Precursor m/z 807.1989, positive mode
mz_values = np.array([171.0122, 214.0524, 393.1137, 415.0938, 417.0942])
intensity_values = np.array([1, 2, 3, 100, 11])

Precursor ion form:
[2M+Na]+
MolecularFormula:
C18H20N2O6S
Count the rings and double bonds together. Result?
10
Top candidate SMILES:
COC(=O)c1ccc(NC(=O)CN(C)S(=O)(=O)c2ccc(OC)cc2)cc1
Instrument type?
Bruker timsTOF Pro 2
Which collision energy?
stepped 20/40/60 eV
Collision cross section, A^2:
284.6
